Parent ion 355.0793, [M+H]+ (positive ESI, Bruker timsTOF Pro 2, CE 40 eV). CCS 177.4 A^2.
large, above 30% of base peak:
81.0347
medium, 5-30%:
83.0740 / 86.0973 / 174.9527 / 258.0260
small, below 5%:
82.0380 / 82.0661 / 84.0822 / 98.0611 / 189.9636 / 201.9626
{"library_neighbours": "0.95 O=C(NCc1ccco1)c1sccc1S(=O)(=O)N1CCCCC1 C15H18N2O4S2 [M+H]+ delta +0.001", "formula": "C15H18N2O4S2", "smiles": "O=C(NCc1ccoc1)c1sccc1S(=O)(=O)N1CCCCC1"}
